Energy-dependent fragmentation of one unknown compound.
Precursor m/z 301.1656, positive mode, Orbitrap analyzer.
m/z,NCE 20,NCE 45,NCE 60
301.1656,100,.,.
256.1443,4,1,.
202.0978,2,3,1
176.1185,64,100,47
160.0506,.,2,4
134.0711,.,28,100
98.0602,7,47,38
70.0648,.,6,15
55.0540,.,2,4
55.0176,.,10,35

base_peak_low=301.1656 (C16H21N4O2+); base_peak_high=134.0711 (C7H8N3+)
{"adduct": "[M+H]+", "fragments": "176.1185 C10H14N3+, 134.0711 C7H8N3+, 98.0602 C5H8NO+, 70.0648 C4H8N+, 55.0176 C3H3O+", "formula": "C16H20N4O2", "smiles": "CCCn1c(NC(=O)C2CCCC(=O)N2)nc2ccccc21"}
